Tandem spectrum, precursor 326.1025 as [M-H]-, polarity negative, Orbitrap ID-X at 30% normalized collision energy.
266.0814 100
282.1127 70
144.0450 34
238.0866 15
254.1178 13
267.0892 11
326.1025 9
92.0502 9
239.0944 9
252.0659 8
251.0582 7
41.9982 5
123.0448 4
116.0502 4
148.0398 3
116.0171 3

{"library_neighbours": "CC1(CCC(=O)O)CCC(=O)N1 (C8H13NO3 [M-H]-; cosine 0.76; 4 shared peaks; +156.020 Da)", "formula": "C18H17NO5", "neutral_losses": "CO2 (carbon dioxide) to 282.1127", "rdbe": "11", "class": "Cinnamic acid amides", "groups": "carboxylic acid; amide; methoxy; benzene ring", "smiles": "COc1ccc(C=CC(=O)Nc2ccccc2C(=O)O)cc1OC", "name": "tranilast"}
